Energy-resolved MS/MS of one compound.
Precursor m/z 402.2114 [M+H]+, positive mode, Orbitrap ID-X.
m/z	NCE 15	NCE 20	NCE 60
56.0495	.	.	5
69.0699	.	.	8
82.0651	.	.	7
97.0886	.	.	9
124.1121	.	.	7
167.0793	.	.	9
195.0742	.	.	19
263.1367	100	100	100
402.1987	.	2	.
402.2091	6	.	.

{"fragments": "263.1367 C12H18F3N2O+, 195.0742 C7H10F3N2O+", "formula": "C18H26F3N5O2", "smiles": "C1CN(C2CCN(CC(F)(F)F)C2=O)CCC1CN(C)c1nccnc1OC"}
